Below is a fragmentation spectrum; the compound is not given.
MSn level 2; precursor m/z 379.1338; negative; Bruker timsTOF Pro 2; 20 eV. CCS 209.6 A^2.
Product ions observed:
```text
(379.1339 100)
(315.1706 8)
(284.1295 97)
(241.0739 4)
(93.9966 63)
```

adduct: [M-H]-
formula: C18H24N2O5S
smiles: CCCOc1ccc(CNC(=O)c2cc(S(=O)(=O)NC)oc2C)c(C)c1
